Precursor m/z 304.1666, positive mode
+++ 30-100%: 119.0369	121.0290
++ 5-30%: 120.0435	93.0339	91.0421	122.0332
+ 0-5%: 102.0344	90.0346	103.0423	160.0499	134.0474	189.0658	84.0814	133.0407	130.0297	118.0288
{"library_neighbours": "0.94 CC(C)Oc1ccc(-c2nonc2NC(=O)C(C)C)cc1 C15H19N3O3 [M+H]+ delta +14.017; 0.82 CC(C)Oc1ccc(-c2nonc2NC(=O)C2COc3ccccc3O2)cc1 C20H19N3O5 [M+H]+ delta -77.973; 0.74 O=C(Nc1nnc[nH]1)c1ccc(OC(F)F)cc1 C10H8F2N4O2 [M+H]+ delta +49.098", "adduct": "[M+H]+", "candidate_formulas": "C16H21N3O3 (+3.4 ppm), C13H25ClF3NO (+5.4 ppm), C21H21NO (-9.9 ppm); 22 CHNOPSFCl formulas within 10 ppm", "formula": "C16H21N3O3", "groups": "amide, benzene ring", "smiles": "CCCCC(=O)Nc1nonc1-c1ccc(OC(C)C)cc1", "instrument": "Bruker timsTOF Pro 2", "collision_energy": "60 eV"}
